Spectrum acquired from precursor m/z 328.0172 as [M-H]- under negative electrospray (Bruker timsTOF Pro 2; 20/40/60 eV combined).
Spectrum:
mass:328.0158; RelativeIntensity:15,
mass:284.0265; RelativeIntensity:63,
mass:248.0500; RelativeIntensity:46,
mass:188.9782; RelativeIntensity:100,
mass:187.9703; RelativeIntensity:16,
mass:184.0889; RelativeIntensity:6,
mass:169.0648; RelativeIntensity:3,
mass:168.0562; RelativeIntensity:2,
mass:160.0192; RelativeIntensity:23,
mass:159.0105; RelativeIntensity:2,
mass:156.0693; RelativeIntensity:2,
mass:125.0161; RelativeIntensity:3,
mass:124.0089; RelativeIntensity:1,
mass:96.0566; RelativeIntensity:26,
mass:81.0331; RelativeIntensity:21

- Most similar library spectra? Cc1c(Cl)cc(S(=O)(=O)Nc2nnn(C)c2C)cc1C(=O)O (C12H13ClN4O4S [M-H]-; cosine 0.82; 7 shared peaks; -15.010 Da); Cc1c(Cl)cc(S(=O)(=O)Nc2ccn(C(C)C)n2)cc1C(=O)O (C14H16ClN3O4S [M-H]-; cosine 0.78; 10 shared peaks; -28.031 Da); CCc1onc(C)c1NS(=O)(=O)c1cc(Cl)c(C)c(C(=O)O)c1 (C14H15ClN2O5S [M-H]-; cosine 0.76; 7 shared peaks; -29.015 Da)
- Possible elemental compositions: C7H7ClF3N7O3 (-1.9 ppm), C12H12ClN3O4S (+2.3 ppm), C10H9ClFN7OS (-5.2 ppm), C12H12ClF4NOS (-5.9 ppm), C7H12ClF4N3O3S (+6.3 ppm); 96 CHNOPSFCl formulas within 10 ppm
- Formula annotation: C12H12ClN3O4S
- Write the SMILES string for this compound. Cc1c(Cl)cc(S(=O)(=O)Nc2ccn(C)n2)cc1C(=O)O
